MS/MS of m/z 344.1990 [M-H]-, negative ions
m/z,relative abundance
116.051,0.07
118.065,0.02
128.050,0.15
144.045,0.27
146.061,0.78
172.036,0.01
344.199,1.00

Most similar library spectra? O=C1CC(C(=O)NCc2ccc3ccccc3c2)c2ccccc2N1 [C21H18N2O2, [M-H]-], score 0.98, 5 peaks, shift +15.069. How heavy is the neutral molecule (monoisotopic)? 345.2052. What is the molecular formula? C19H27N3O3. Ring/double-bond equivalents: 8. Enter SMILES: CC(C)CN1CCOC(CNC(=O)C2CC(=O)Nc3ccccc32)C1. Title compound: N-{[4-(2-methylpropyl)morpholin-2-yl]methyl}-2-oxo-1,2,3,4-tetrahydroquinoline-4-carboxamide. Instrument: Bruker timsTOF Pro 2. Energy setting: 20/40/60 eV combined. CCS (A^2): 179.4.
